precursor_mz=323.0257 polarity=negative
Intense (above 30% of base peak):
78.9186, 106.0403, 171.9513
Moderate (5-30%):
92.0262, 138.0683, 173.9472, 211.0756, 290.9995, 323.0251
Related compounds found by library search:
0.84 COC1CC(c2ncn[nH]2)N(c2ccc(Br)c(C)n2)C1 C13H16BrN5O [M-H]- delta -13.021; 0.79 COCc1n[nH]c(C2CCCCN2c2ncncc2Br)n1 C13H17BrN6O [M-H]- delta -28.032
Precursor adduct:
[M-H]-
Based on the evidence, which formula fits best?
C11H13BrN6O
Exercise: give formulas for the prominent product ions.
290.9995 C10H8BrN6-; 211.0756 C10H7N6-; 171.9513 C4H3BrN3-; 138.0683 C6H8N3O-; 106.0403 C5H4N3-; 92.0262 C4H2N3-; 78.9186 Br-
Hallmark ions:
78.9186 = bromide
Compound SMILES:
COC1CC(c2ncn[nH]2)N(c2ncncc2Br)C1
Instrument:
Bruker timsTOF Pro 2
Energy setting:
20 eV
CCS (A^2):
164.0
